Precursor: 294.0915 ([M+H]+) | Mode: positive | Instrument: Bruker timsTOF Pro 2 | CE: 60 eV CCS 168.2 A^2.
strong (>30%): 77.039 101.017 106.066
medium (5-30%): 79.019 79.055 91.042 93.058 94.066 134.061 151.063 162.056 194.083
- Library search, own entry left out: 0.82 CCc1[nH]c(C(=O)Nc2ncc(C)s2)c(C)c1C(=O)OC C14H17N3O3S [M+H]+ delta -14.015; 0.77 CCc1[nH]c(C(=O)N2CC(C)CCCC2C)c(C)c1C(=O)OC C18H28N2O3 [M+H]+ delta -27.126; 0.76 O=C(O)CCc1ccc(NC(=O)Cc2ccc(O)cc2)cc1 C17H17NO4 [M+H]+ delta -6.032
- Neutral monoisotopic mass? 293.0834
- Possible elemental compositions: C13H15N3O3S (+2.8 ppm), C18H12FNO2 (-3.4 ppm), C7H18Cl2FN5O2 (+7.0 ppm), C14H16NO4P (+8.6 ppm); 43 CHNOPSFCl formulas within 10 ppm
- What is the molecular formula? C13H15N3O3S
- Top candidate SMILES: CCc1[nH]c(C(=O)Nc2nccs2)c(C)c1C(=O)OC
